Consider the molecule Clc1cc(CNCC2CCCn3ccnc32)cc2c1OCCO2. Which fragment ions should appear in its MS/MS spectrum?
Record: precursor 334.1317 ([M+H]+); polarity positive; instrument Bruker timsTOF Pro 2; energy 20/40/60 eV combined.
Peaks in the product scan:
• 334.1325 — 63 = C17H21ClN3O2+
• 183.0218 — 100 = C9H8ClO2+
• 165.0107 — 5 = C9H6ClO+
• 157.0059 — 19 = C7H6ClO2+
• 155.0266 — 8 = C8H8ClO+
• 91.0549 — 6 = C7H7+
Ion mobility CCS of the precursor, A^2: 174.3
